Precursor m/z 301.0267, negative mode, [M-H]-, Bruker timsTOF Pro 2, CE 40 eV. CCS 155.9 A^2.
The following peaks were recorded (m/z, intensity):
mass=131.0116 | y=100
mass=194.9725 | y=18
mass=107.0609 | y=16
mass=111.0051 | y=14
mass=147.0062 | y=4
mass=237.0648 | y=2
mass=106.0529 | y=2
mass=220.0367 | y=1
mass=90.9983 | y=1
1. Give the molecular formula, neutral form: C12H9F3N2O2S
2. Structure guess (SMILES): Cc1ccncc1NS(=O)(=O)c1cc(F)c(F)c(F)c1
